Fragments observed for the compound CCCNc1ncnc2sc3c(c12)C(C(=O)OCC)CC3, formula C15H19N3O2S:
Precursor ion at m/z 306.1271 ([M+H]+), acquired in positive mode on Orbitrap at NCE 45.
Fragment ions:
58.0651 [2] 190.0433 [17] 191.0511 [4] 232.0903 [100] 236.0489 [3] 278.0959 [44] 306.1271 [12]
